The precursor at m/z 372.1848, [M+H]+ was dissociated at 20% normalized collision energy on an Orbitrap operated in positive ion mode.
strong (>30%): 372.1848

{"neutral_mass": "371.1780", "candidate_formulas": "C19H25N5OS (-1.2 ppm), C14H28F2N3O4P (-2.8 ppm), C16H31F2NO2S2 (+3.0 ppm), C20H26N3O2P (+3.4 ppm); 26 CHNOPSFCl formulas within 5 ppm", "formula": "C19H25N5OS"}
